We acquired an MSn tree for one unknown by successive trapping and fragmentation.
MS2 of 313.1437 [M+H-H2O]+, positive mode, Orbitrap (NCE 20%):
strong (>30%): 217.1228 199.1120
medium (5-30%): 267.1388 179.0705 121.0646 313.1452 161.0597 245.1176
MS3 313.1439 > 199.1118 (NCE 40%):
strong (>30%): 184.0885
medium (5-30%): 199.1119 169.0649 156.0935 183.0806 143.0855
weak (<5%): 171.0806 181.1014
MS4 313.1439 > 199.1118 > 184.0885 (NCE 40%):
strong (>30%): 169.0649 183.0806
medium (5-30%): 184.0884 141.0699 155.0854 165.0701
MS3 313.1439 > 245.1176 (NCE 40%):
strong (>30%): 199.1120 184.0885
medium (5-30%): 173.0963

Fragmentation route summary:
C19H21O4+ -(C5H6O3)-> C14H15O+ -(CH3)-> C13H12O+
C19H21O4+ -(C4H4O)-> C15H17O3+
1. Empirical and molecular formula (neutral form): C19H22O5
2. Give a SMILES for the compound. CC1=CC(=O)CC2C1(O)CCC(C)C21CC(c2ccoc2)OC1=O
3. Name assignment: 5'-(furan-3-yl)-4a-hydroxy-4,7-dimethylspiro[5,6,7,8a-tetrahydro-1H-naphthalene-8,3'-oxolane]-2,2'-dione
4. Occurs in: Croton schiedeanus
